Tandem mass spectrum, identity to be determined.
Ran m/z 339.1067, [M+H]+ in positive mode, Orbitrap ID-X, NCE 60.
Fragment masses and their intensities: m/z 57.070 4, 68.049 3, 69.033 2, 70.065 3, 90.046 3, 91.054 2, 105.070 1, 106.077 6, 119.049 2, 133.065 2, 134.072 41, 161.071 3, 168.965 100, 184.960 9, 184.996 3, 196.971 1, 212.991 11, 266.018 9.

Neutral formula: C16H23BrN2O. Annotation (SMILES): c1cc(OCC)c(CNC2CN3CCC2CC3)cc1Br.
